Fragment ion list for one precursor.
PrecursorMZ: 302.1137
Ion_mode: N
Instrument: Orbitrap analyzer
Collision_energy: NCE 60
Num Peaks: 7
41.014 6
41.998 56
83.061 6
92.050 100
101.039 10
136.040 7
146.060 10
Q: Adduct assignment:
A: [M-H]-
Q: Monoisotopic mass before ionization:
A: 303.1219
Q: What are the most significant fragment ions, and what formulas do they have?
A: 146.060 C9H8NO-; 92.050 C6H6N-; 41.998 CNO-
Q: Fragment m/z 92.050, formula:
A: C6H6N-
Q: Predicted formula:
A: C15H17N3O4
Q: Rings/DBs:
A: 9
Q: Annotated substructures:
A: carboxylic acid, amide, benzene ring
Q: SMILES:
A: c1(NC(=O)CCc2nc(C(C)C)no2)ccc(C(=O)O)cc1
